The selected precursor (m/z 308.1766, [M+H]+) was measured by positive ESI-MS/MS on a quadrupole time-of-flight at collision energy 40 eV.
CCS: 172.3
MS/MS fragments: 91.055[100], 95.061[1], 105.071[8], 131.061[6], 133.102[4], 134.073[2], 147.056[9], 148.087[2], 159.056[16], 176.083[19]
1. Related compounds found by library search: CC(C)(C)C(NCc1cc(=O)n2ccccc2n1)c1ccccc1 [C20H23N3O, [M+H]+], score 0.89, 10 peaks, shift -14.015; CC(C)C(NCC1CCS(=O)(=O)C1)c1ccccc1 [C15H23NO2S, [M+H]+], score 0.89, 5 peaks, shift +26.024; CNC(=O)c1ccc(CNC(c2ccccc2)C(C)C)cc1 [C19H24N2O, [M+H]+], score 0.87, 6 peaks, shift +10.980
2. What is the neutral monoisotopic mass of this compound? 307.1685
3. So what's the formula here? C19H21N3O
4. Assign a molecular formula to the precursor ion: C19H22N3O+
5. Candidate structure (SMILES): CC(C)C(NCc1cc(=O)n2ccccc2n1)c1ccccc1
